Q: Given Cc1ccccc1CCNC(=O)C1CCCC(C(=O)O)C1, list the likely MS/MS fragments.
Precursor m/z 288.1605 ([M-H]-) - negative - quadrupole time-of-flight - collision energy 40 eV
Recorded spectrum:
105.0701|100 (C8H9-)
126.0923|17 (C7H12NO-)
152.0718|26 (C8H10NO2-)
242.1530|9 (C16H20NO-)
244.1685|10 (C16H22NO-)
252.1372|5 (C17H18NO-)
288.1591|4 (C17H22NO3-)
